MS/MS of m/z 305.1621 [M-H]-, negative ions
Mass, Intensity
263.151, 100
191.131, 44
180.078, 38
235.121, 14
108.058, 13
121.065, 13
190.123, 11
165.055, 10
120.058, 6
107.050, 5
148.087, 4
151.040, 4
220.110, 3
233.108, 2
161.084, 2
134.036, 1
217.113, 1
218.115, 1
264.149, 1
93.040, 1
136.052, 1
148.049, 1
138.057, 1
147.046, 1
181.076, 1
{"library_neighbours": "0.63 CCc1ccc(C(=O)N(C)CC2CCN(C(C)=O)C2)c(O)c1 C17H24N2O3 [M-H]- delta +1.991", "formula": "C15H22N4O3", "neutral_losses": "C2H2O (ketene) to 263.151", "groups": "ester, amide, pyrrolidine, pyrimidine", "smiles": "CCOC(=O)c1cnc(NCC2CCN(C(C)=O)C2)nc1C", "instrument": "Bruker timsTOF Pro 2", "collision_energy": "40 eV", "ccs": "183.2"}
